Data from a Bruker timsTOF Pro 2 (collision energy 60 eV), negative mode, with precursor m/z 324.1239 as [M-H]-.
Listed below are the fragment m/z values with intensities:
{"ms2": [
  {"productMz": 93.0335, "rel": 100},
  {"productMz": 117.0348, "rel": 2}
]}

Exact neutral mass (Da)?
325.1314
Candidate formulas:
C17H21F2NOS (0.0 ppm), C19H19NO4 (-0.7 ppm), C12H24FN3O2S2 (+5.5 ppm), C17H24FNS2 (-6.9 ppm); 45 CHNOPSFCl formulas within 10 ppm
Anyone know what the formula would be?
C19H19NO4
Structural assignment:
O=C(O)c1cccc(CC(=O)N2CCC(Oc3ccccc3)C2)c1
Identify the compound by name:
3-{2-oxo-2-[(3R)-3-phenoxypyrrolidin-1-yl]ethyl}benzoic acid
